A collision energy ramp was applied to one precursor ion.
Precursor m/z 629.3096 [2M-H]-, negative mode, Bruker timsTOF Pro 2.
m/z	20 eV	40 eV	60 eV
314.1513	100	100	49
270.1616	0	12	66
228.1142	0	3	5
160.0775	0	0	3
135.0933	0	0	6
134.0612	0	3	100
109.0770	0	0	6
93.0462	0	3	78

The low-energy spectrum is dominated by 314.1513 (C17H20N3O3-), the high-energy spectrum by 134.0612 (C8H8NO-).
1. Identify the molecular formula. C17H21N3O3
2. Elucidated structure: Cc1cc(C(=O)O)cc(C(=O)NC(C)c2cnn(C(C)C)c2)c1
